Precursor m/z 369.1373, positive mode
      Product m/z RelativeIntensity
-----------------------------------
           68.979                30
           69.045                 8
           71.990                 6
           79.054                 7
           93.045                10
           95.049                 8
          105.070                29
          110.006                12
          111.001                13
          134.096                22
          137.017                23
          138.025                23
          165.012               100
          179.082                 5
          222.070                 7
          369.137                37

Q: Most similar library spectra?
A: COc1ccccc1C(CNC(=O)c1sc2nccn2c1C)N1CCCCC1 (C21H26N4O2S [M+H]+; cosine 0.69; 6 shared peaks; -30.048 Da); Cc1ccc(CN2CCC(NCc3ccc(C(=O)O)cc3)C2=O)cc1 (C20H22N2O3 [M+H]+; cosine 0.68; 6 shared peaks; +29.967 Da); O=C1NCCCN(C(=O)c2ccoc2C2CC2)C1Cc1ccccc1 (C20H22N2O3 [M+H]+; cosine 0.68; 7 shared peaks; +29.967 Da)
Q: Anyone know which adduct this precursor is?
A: [M+H]+
Q: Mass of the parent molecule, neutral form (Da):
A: 368.1307
Q: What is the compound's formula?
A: C19H20N4O2S
Q: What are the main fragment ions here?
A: 165.012 C7H5N2OS+, 138.025 C6H6N2S+, 137.017 C6H5N2S+, 134.096 C9H12N+, 105.070 C8H9+, 95.049 C6H7O+, 93.045 C5H5N2+, 69.045 C3H5N2+
Q: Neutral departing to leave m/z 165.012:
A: C12H16N2O
Q: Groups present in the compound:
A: amide; lactam; benzene ring; imidazole; thiazole
Q: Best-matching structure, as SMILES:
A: O=C1NCCCN(C(=O)Cc2csc3nccn23)C1Cc1ccccc1
Q: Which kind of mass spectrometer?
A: Orbitrap ID-X, MSn scans merged into one pseudo-MS2
Q: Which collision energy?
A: merged NCE 20/40/45/60
